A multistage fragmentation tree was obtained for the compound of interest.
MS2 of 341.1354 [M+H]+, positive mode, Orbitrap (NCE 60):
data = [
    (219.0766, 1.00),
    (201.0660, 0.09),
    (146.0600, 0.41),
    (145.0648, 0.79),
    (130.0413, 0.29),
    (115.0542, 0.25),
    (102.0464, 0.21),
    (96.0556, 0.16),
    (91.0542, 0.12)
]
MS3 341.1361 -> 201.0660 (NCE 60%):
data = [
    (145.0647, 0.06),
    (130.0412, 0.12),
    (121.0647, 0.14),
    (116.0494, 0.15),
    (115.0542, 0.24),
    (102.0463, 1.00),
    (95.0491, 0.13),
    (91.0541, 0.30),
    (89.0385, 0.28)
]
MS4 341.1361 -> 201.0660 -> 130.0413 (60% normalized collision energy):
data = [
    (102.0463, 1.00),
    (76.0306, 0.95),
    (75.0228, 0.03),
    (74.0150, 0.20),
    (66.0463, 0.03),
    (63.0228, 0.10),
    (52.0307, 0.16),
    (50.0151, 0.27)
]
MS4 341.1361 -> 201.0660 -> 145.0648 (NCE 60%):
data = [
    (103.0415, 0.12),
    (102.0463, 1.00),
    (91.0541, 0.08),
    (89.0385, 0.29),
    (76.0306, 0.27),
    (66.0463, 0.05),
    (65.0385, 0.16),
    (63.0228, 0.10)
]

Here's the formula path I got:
C16H17N6O3+ -(C5H8N4O)-> C11H9N2O2+ -(CN2O)-> C10H9O+
{"formula": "C16H16N6O3", "smiles": "COc1cccc(-c2cc(C(=O)Nc3cnn(CC(N)=O)c3)[nH]n2)c1"}
